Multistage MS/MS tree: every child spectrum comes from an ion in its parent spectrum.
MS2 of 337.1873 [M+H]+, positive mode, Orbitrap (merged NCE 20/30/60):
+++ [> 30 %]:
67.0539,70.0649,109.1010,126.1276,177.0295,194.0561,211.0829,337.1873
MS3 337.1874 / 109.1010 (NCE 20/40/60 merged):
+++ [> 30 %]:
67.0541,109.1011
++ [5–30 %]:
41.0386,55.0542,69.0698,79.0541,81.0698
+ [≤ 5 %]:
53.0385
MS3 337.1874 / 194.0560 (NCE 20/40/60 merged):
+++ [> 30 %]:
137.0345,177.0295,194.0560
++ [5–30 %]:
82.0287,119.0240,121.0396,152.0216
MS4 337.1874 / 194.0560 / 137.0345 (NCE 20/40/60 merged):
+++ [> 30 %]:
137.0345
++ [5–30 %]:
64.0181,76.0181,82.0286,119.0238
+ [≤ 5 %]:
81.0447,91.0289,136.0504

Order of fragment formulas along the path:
C16H25N4O4+, minus C8H12N4O4 gives C8H13+
C16H25N4O4+, minus C8H17NO gives C8H8N3O3+, minus C2H3NO gives C6H5N2O2+
Formula: C16H24N4O4
Smiles: COc1ncc(NC(=O)NC2CC(C)(C)OC2(C)C)cc1C(N)=O
